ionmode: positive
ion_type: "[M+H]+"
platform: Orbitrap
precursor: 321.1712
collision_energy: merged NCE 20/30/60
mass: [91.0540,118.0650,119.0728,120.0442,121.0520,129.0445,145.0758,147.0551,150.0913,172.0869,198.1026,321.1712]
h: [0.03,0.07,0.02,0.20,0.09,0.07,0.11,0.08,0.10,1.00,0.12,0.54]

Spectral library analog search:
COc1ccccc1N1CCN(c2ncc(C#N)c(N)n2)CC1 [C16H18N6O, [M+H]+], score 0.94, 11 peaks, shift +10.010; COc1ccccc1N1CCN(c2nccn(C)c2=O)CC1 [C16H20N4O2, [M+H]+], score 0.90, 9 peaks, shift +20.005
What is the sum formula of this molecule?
C19H20N4O
Fragmentation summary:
198.1026 C12H12N3+, 172.0869 C10H10N3+, 150.0913 C9H12NO+, 145.0758 C9H9N2+, 129.0445 C8H5N2+, 121.0520 C7H7NO+, 120.0442 C7H6NO+, 118.0650 C8H8N+
If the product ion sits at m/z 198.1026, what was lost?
C7H9NO
Q: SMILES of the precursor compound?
COc1ccccc1N1CCN(c2cnc3ccccc3n2)CC1
Proper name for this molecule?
2-[4-(2-methoxyphenyl)piperazin-1-yl]quinoxaline
